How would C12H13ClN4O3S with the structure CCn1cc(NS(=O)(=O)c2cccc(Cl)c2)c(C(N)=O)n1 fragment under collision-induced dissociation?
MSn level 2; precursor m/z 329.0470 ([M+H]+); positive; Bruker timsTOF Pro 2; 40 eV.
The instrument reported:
m=84.0689 h=22
m=94.0405 h=29 C4H4N3+
m=110.0717 h=78 C5H8N3+
m=111.0001 h=8 C6H4Cl+
m=130.9721 h=7 C5H4ClS+
m=137.0588 h=81
m=138.0110 h=13
m=138.9951 h=36
m=154.0854 h=100
m=157.0406 h=7
m=158.9670 h=34 C6H4ClOS+
m=184.0513 h=8
m=212.0823 h=28
m=220.0276 h=9
m=232.0286 h=17
m=251.0278 h=7
Ion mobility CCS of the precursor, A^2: 168.4
